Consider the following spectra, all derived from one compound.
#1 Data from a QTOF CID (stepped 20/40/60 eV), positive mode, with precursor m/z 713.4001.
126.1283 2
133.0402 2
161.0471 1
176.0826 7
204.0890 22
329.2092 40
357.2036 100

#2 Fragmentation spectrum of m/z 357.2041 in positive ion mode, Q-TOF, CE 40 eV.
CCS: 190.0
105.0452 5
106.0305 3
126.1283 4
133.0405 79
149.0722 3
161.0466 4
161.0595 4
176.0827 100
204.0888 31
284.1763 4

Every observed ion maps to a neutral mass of 356.1964 from 713.4001 as [2M+H]+; 356.1968 from 357.2041 as [M+H]+.
1. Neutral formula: C18H24N6O2
2. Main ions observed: from the [2M+H]+ precursor, 357.2036 C18H25N6O2+; 329.2092 C17H25N6O+; 204.0890 C9H10N5O+
3. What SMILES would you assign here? C1CCCCC1CC1C(=O)NCCN1C(=O)c1cnc2c(c1)nnn2C
4. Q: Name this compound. 3-(cyclohexylmethyl)-4-{3-methyl-3H-[1,2,3]triazolo[4,5-b]pyridine-6-carbonyl}piperazin-2-one
